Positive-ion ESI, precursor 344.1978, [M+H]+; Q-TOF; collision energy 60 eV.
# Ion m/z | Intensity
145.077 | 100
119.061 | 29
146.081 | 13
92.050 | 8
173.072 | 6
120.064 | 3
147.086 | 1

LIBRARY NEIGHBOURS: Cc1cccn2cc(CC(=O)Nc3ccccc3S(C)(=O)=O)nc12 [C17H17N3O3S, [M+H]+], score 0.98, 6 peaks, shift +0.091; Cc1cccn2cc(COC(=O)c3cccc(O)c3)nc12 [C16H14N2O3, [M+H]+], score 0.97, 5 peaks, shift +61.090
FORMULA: C19H25N3O3
FRAGMENTS: 145.077 C9H9N2+, 119.061 C7H7N2+, 92.050 C6H6N+
SMILES: c1(CC(=O)N2CC(C)OC3(CCOCC3)C2)cn2cccc(C)c2n1
